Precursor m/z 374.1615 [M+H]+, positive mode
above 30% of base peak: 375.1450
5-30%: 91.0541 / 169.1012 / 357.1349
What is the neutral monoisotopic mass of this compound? 373.1539
Formulas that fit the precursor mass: C21H19N5O2 (+0.9 ppm), C17H24FNO7 (+1.5 ppm), C19H24N3O3P (-3.5 ppm); 38 CHNOPSFCl formulas within 5 ppm
Provide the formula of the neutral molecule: C21H19N5O2
Assign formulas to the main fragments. 357.1349 C21H17N4O2+, 169.1012 C13H13+, 91.0541 C7H7+
Deduced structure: NC(=O)c1cnn2c(C(=O)N3C4C=C(c5ccccc5)CC3CC4)ccnc12
Which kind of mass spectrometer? Orbitrap ID-X
CE: NCE 20
